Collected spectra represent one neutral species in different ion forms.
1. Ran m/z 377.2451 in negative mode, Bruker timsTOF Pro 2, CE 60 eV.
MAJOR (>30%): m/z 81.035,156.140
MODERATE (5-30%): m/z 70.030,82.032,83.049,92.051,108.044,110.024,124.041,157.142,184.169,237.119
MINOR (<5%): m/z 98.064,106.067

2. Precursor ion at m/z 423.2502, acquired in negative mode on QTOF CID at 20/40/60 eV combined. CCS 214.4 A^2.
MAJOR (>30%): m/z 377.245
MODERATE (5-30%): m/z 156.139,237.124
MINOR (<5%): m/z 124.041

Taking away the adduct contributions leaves 378.2524 from 377.2451 as [M-H]-; 378.2520 from 423.2502 as [M+HCOO]-.
1. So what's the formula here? C21H34N2O4
2. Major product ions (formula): from the [M+HCOO]- precursor, 377.245 C21H33N2O4-; 237.124 C12H17N2O3-; 156.139 C9H18NO-
3. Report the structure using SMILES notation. CCC(CC(=O)N1CCC(O)(CNC(=O)c2occc2C)CC1)C(C)(C)C
4. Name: N-{[1-(3-ethyl-4,4-dimethylpentanoyl)-4-hydroxypiperidin-4-yl]methyl}-3-methylfuran-2-carboxamide
